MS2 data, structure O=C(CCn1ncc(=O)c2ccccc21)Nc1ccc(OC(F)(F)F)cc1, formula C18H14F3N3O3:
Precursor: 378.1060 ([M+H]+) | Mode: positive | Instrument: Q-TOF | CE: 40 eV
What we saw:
92.0505:35 132.0454:182 146.0609:39 147.0560:999 159.0564:206 176.0323:814[C7H5F3NO+] 189.0534:23 190.0489:36 204.0275:557[C8H5F3NO2+] 204.0638:82[C9H9F3NO+] 232.0588:329[C10H9F3NO2+]
CCS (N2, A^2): 188.5
